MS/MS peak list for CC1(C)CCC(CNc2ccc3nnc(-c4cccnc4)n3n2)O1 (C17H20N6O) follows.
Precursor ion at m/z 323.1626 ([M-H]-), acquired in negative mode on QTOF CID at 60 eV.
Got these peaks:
117.046 / 41 | 132.045 / 5 | 141.045 / 9 | 158.060 / 6 | 168.057 / 36 | 169.051 / 14 C9H5N4- | 171.066 / 10 C9H7N4- | 184.066 / 9 | 196.063 / 100 C10H6N5- | 211.071 / 6
CCS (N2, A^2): 181.6
